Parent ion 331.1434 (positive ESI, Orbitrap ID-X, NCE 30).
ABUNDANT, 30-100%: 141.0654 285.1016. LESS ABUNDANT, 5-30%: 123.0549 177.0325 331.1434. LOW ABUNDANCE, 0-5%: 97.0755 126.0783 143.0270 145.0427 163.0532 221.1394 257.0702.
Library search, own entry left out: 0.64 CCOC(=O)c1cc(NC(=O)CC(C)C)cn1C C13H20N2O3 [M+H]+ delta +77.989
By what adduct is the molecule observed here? [M+H]+
neutral_monoisotopic_mass: 330.1362
Possible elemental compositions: C13H22N4O4S (-0.2 ppm), C14H28Cl2O4 (-1.0 ppm), C8H23ClN8O2S (+2.4 ppm); 28 CHNOPSFCl formulas within 5 ppm
Determine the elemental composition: C13H22N4O4S
From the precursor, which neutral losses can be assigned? C2H6O (ethanol) to 285.1016
Structure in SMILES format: CCOC(=O)N1CCCN(S(=O)(=O)c2cn(C)c(C)n2)CC1
